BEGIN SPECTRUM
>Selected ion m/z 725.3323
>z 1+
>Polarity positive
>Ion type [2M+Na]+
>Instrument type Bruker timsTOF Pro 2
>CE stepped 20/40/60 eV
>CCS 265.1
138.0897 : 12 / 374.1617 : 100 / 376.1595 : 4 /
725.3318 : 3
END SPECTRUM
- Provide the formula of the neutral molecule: C18H26ClN3O2
- IHD? 7
- What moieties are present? alcohol, aniline nitrogen, urea, benzene ring, piperidine, aryl chloride
- Give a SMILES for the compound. CN(CC1(CO)CC1)C(=O)NC1CCCN(c2ccccc2Cl)C1
